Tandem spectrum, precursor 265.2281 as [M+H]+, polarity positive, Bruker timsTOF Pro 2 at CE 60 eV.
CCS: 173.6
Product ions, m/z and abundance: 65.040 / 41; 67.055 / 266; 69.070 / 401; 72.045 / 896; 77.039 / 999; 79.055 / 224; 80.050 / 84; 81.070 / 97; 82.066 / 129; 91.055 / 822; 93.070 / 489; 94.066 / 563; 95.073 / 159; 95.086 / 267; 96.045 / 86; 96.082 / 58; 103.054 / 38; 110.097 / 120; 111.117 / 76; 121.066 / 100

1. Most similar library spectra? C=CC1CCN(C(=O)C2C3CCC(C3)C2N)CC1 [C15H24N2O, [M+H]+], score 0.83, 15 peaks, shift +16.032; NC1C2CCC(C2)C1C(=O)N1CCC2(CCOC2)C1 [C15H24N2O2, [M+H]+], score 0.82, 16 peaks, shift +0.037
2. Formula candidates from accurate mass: C13H29FN2O2 (-1.8 ppm), C16H28N2O (+2.5 ppm), C9H25FN8 (+8.3 ppm)
3. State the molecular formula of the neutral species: C16H28N2O
4. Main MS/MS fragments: 94.066 C6H8N+; 93.070 C7H9+; 91.055 C7H7+; 77.039 C6H5+; 72.045 C3H6NO+
5. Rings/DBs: 4
6. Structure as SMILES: CC1CCCCC1CNC(=O)C1C2CCC(C2)C1N
